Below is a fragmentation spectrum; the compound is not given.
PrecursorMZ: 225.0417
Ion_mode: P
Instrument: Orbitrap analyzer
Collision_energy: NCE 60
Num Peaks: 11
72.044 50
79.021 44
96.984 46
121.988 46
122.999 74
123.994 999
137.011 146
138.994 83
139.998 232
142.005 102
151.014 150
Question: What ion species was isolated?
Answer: [M+H-H2O]+
Question: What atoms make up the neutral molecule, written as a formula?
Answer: C10H11ClN2O3
Question: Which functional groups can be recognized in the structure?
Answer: carboxylic acid; urea; benzene ring; aryl chloride
Question: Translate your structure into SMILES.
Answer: CN(C)C(=O)Nc1ccc(Cl)c(C(=O)O)c1
